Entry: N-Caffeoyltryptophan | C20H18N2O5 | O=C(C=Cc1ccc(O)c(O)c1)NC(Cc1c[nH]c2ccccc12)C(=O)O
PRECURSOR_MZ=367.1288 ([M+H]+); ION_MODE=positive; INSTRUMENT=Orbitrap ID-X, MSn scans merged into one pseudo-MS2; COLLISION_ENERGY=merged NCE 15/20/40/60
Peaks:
63.023; 213
77.038; 73
79.054; 79
89.038; 1000
91.054; 75
115.054; 59
117.033; 328
118.065; 184
135.044; 328
143.073; 53
144.081; 56
145.028; 272
146.060; 187
163.039; 795
188.071; 335
205.097; 213
